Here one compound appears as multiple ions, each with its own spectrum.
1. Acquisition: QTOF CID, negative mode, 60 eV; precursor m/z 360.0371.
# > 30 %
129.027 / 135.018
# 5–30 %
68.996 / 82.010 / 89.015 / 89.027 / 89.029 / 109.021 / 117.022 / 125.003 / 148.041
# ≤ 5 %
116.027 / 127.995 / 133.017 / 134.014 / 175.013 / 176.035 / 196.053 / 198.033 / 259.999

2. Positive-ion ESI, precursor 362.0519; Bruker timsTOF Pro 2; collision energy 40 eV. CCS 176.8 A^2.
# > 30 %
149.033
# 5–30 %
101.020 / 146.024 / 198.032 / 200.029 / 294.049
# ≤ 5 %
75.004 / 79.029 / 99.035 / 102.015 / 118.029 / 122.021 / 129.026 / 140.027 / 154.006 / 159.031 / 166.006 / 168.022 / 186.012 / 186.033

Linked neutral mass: 361.0444 from 360.0371 as [M-H]-, 361.0446 from 362.0519 as [M+H]+
formula	C14H11ClF3N3O3
fragments	from the [M+H]+ precursor, 294.049 C13H7F3N3O2+; 149.033 C5H4F3N2+; 146.024 C8H4NO2+; 129.026 C5H3F2N2+; 99.035 C4H4FN2+
smiles	COC(=O)c1ccc(Cl)c(NC(=O)Cn2ccc(C(F)(F)F)n2)c1
